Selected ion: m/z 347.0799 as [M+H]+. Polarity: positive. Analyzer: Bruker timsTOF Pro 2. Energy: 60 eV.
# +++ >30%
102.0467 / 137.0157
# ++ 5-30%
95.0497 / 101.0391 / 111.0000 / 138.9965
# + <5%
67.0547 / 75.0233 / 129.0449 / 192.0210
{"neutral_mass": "346.0720", "formula": "C17H15ClN2O4", "precursor_ion": "C17H16ClN2O4+", "smiles": "O=C1OC2(CCCC2)C(=O)N1Cc1ncc(-c2cccc(Cl)c2)o1"}
